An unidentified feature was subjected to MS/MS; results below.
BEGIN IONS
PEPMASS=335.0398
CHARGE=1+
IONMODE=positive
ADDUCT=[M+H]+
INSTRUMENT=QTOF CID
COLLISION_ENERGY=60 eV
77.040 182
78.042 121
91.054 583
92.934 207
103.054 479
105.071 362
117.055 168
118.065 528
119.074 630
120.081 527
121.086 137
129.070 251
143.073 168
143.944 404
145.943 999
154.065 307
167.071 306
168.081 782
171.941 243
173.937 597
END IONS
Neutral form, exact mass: 334.0317
Interpret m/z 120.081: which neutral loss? C7H6BrNO2
Diagnostic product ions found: 91.054 = benzyl/tropylium, 77.040 = phenyl
Best-fit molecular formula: C15H15BrN2O2
Structural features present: amide; benzene ring; morpholine; aryl bromide
What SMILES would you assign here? O=C(c1cc(Br)c[nH]1)N1CCOC(c2ccccc2)C1
